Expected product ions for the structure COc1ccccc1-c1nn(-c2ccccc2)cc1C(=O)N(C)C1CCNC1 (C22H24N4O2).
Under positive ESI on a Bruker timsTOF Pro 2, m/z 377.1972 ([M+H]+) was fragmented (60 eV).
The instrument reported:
high (30-100%): 261.066, 262.074 | mid (5-30%): 130.065, 146.060, 205.074, 206.070, 217.077, 233.073, 234.076, 236.060, 277.098 | low (0-5%): 77.039, 104.051, 179.075, 190.067, 245.071
